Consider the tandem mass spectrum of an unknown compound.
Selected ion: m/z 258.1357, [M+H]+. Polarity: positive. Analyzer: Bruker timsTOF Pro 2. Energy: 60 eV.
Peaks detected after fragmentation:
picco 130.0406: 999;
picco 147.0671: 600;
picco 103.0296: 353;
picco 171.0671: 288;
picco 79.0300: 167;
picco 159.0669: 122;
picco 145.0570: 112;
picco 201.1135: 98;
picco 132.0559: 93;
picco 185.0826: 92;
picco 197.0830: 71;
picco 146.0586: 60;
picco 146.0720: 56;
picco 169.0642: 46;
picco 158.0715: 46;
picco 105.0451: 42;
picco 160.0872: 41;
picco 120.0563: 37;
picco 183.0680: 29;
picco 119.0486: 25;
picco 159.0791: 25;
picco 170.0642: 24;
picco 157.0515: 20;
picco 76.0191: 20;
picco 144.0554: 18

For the [M+H]+ case the neutral comes to 258.1357 - 1.0073 = 257.1284 Da.
Entry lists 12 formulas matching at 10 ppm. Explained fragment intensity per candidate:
C10H16FN5O2 -1.5 ppm, 63%
C13H15N5O +3.0 ppm, 96%
C11H20N3O2P -3.5 ppm, 46%
Of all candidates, C13H15N5O explains the product ions best (+3.0 ppm, RDBE 9).
Product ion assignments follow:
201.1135 C11H13N4+, loss of C2H3NO
185.0826 C10H9N4+, loss of C3H7NO
171.0671 C9H7N4+, loss of C4H9NO
159.0669 C8H7N4+, loss of C5H9NO
147.0671 C7H7N4+, loss of C6H9NO
132.0559 C7H6N3+, loss of C6H10N2O
130.0406 C7H4N3+, loss of C6H12N2O
Rough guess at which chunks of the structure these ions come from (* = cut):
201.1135 *C(Nc1ccc2nccnc2n1)C(*)(C)C
159.0669 *C(*)Nc1ccc2nccnc2n1
147.0671 *Nc1ccc2nccnc2n1
132.0559 *c1ccc2nccnc2n1
Result: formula C13H15N5O, SMILES C1NC(=O)C(Nc2ccc3nccnc3n2)C1(C)C
